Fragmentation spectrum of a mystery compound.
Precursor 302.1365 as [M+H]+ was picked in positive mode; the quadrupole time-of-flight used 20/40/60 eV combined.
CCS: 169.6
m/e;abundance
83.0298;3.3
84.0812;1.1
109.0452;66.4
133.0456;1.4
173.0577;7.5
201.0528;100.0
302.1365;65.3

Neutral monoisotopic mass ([M+H]+): 302.1365 - 1.0073 = 301.1292 Da
Mass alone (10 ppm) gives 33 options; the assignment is C15H18F3NO2, error +0.9 ppm, RDBE 6.
Candidate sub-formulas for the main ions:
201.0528 C10H8F3O+, loss of C5H11NO
173.0577 C9H8F3+, loss of C6H11NO2
Everything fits O=C(c1ccc(CCC(F)(F)F)cc1)N1CCC(CO)C1, a C15H18F3NO2 molecule.
